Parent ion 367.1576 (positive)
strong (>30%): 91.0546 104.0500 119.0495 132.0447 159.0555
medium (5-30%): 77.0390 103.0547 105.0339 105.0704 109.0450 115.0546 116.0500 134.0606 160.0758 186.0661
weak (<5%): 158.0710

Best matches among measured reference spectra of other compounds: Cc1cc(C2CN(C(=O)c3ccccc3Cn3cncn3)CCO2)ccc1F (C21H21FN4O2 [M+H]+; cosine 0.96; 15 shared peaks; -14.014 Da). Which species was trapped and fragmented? [M+H]+. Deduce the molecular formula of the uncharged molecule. C20H19FN4O2. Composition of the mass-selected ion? C20H20FN4O2+. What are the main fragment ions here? 132.0447 C8H6NO+; 104.0500 C7H6N+; 91.0546 C7H7+. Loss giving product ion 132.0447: C12H14FN3O. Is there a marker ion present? 105.0339 = benzoyl; 91.0546 = benzyl/tropylium; 77.0390 = phenyl. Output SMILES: O=C(c1ccccc1Cn1cncn1)N1CCOC(c2ccccc2F)C1. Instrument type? Bruker timsTOF Pro 2. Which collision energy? 60 eV. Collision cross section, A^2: 186.1.
